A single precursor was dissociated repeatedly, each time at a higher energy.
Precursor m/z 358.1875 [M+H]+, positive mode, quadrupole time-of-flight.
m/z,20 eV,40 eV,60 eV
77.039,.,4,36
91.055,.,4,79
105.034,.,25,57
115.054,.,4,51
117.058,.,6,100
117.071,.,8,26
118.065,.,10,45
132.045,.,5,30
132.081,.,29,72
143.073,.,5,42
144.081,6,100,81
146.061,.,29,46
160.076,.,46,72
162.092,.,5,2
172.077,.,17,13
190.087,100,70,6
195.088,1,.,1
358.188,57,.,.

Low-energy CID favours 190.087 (C11H12NO2+), whereas high-energy CID favours 117.058 (C8H7N+).
Which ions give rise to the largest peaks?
190.087 C11H12NO2+, 172.077 C11H10NO+, 160.076 C10H10NO+, 146.061 C9H8NO+, 144.081 C10H10N+, 143.073 C10H9N+, 132.081 C9H10N+, 132.045 C8H6NO+
Give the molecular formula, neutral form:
C18H23N5O3
Q: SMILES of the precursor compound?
Cc1n[nH]c(C2CN(C(=O)c3ccccc3N3CCOCC3)CCO2)n1
